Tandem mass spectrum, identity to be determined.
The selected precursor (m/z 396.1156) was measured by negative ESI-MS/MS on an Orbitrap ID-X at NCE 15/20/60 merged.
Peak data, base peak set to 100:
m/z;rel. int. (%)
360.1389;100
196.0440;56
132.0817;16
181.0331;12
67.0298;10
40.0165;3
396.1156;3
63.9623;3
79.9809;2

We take [M+Cl]-, so the intact neutral weighs 396.1156 - 34.9694 = 361.1462 Da.
Accurate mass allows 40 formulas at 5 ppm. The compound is C18H23N3O3S (+0.5 ppm, 9 rings plus double bonds).
How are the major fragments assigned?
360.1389 C18H22N3O3S-, loss of hydrogen chloride (ClH)
196.0440 C9H10NO2S-, loss of C9H13ClN2O
181.0331 C9H9O2S-, loss of C9H14ClN3O
132.0817 C9H10N-, loss of C9H13ClN2O3S
67.0298 C3H3N2-, loss of C15H20ClNO3S
The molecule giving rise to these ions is O=S(=O)(NC1CC(Cn2cccn2)CC1O)c1cccc(C2CC2)c1 (C18H23N3O3S).
